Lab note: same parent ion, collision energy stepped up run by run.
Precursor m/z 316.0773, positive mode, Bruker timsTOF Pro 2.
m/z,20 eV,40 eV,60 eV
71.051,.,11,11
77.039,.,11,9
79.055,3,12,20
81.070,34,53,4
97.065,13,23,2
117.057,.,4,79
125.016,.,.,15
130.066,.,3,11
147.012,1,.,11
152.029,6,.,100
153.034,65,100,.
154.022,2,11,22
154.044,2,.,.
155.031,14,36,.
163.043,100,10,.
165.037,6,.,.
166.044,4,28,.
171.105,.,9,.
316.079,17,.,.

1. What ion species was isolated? [M+H]+
2. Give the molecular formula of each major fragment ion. 163.043 C6H11O3S+, 147.012 C5H7O3S+, 125.016 C7H6Cl+, 117.057 C8H7N+, 97.065 C6H9O+, 81.070 C6H9+, 79.055 C6H7+, 77.039 C6H5+
3. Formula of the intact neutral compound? C14H18ClNO3S
4. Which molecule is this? 4-chloro-1-[2-(oxolan-2-yl)ethanesulfonyl]-2,3-dihydro-1H-indole
5. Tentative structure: O=S(=O)(CCC1CCCO1)N1CCc2c(Cl)cccc21
